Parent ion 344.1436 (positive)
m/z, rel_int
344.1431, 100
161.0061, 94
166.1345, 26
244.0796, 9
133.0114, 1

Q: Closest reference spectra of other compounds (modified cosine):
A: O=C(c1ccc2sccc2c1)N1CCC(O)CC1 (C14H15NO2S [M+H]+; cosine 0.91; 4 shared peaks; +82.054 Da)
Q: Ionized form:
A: [M+H]+
Q: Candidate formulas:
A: C18H21N3O2S (+2.6 ppm), C17H26ClNO2S (-2.8 ppm), C20H22ClNO2 (+7.0 ppm), C15H22F5NS (-8.7 ppm); 60 CHNOPSFCl formulas within 10 ppm
Q: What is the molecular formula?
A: C18H21N3O2S
Q: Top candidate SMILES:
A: O=C(c1ccc2sccc2c1)N1CCC(N2CCCNC2=O)CC1
Q: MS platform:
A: Bruker timsTOF Pro 2
Q: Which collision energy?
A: 20 eV
Q: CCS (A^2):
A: 181.7
